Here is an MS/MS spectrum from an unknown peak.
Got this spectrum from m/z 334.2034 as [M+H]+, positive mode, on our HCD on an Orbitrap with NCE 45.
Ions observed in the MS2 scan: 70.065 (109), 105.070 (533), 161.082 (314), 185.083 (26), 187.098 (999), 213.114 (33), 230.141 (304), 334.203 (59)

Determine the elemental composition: C20H23N5
Tentative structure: CC(Nc1nc(N2CCNCC2)nc2ccccc12)c1ccccc1
